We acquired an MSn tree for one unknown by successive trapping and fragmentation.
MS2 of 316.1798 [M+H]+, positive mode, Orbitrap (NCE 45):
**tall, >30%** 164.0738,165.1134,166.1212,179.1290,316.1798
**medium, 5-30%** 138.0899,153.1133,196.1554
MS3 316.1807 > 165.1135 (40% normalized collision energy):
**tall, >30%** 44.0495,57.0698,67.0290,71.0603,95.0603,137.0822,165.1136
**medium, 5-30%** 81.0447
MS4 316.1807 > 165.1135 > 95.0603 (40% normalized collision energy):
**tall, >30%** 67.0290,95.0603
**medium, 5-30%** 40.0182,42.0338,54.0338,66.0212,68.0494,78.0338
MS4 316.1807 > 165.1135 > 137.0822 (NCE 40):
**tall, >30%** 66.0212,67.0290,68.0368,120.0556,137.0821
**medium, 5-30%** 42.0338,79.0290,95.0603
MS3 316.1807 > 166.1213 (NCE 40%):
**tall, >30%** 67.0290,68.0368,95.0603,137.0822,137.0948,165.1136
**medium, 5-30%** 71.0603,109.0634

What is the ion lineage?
C13H26N5O2S+ -(C5H13NO2S)-> C8H13N4+ -(C3H6N2)-> C5H7N2+
C13H26N5O2S+ -(C5H13NO2S)-> C8H13N4+ -(C2H4)-> C6H9N4+
C13H26N5O2S+ -(C5H12NO2S)-> C8H14N4+
1. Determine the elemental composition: C13H25N5O2S
2. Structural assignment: CCCCS(=O)(=O)NCCNc1cc(NCC)nc(C)n1
